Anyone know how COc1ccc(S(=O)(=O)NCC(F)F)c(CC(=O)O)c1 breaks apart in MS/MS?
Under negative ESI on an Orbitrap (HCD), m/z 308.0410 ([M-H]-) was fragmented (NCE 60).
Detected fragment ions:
+++ (> 30 %): 63.962 [O2S-] / 64.970 [HO2S-] / 106.042 [C7H6O-] / 122.037 [C7H6O2-] / 134.061. ++ (5–30 %): 121.029 [C7H5O2-] / 121.053 / 121.065 [C8H9O-] / 141.977 / 144.045 / 170.004 / 185.027.
